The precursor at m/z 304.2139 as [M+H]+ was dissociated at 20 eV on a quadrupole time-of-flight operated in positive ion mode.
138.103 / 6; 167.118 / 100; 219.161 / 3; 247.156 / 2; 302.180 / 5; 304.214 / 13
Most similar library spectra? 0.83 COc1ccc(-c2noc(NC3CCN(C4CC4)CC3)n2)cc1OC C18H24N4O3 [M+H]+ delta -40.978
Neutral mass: 303.2059
MolecularFormula: C16H25N5O
Name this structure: N-cyclopropyl-2-(2-{5H,6H,7H,8H,9H-[1,2,4]triazolo[4,3-a]azepin-3-yl}pyrrolidin-1-yl)acetamide
2D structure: O=C(CN1CCCC1c1nnc2n1CCCCC2)NC1CC1
